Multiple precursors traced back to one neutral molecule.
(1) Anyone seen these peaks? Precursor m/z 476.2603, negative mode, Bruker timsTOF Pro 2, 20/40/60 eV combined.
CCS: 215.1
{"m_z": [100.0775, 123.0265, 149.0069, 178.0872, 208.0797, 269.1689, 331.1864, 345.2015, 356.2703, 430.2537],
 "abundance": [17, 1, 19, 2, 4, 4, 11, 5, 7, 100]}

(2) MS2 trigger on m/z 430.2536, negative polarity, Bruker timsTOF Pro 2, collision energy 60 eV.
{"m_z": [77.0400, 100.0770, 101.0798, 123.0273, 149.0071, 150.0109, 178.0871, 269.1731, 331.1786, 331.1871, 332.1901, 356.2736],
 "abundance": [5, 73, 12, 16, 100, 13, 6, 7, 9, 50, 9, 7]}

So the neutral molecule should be 431.2621 from 476.2603 as [M+HCOO]-, 431.2609 from 430.2536 as [M-H]-.
formula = C24H37N3O2S
fragments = from the [M-H]- precursor, 331.1871 C19H27N2OS-; 149.0071 C8H5OS-; 123.0273 C7H7S-; 100.0770 C5H10NO-; 77.0400 C6H5-
smiles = CC(C)NC(=O)CSc1ccccc1C(=O)NCC1(N2CCCCC2)CCCCC1
